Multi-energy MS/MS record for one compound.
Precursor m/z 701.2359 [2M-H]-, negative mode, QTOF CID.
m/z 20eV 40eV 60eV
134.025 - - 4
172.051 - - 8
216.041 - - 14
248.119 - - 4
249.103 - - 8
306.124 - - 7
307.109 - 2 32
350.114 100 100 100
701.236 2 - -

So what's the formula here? C19H17N3O4
Please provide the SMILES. O=C(COc1ccc2c(c1)CCC2)Nc1cccc(-c2noc(=O)[nH]2)c1
State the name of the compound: 2-(2,3-dihydro-1H-inden-5-yloxy)-N-[3-(5-oxo-4,5-dihydro-1,2,4-oxadiazol-3-yl)phenyl]acetamide
